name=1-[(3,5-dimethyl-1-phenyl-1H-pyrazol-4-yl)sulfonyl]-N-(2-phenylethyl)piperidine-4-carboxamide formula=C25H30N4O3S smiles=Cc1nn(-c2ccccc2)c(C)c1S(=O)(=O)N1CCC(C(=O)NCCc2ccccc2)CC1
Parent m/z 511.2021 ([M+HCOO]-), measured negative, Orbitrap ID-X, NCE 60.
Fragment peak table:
44.998 | 100
171.092 | 9
250.064 | 18 = C11H12N3O2S-
